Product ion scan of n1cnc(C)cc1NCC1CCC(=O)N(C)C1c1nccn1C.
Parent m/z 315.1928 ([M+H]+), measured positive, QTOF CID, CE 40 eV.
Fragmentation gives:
above 30% of base peak: [122.0719; 124.0764; 163.0874]
5-30%: [83.0611; 95.0611; 96.0815; 121.0768; 133.0769; 135.0924; 194.1297; 206.1301]
below 5%: [147.0924; 175.0877; 176.1193]
